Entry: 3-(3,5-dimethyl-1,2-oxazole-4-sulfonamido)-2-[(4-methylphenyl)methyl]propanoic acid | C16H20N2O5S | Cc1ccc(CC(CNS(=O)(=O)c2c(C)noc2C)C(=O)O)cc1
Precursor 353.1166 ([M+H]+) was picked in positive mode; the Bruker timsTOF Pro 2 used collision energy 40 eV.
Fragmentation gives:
(91.055, 308)(C7H7+) (105.070, 224)(C8H9+) (117.997, 658)(C3H4NO2S+) (119.091, 188) (138.074, 126) (147.078, 190) (147.082, 168) (159.080, 753)(C11H11O+) (160.007, 999)(C5H6NO3S+) (189.030, 182) (206.075, 124) (209.031, 193)
